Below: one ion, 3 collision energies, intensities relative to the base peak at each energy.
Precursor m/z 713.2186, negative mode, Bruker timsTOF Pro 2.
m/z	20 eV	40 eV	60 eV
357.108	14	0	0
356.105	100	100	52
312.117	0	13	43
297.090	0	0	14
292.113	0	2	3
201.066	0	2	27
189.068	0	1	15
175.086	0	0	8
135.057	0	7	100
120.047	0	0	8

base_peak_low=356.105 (C18H15FN3O4-); base_peak_high=135.057 (C7H7N2O-)
By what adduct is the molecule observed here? [2M-H]-. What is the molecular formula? C18H16FN3O4. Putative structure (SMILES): CN(C(=O)c1ccc(C(=O)O)nc1)C1CCN(c2ccccc2F)C1=O.
